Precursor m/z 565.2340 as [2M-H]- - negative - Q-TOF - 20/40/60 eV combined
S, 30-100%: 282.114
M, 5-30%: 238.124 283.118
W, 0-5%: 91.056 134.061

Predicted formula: C17H17NO3
In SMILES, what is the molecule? Cc1ccccc1C(=O)NCCc1cccc(C(=O)O)c1
